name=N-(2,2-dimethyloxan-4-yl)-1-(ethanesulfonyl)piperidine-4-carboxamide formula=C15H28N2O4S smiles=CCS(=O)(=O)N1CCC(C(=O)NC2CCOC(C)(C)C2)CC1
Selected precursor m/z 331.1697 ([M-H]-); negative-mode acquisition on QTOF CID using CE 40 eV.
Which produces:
strong (>30%): 108.0128 [C2H6NO2S-] 239.1770 [C13H23N2O2-] 79.9816 [H2NO2S-]
medium (5-30%): 210.1501 [C12H20NO2-] 127.0873 [C6H11N2O-] 98.0612 [C5H8NO-] 93.0022 [C2H5O2S-] 148.0432 [C5H10NO2S-] 78.9733 [HNO2S-] 176.0750 [C7H14NO2S-]
weak (<5%): 331.1698 [C15H27N2O4S-] 63.9633 [O2S-]
CCS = 182.3
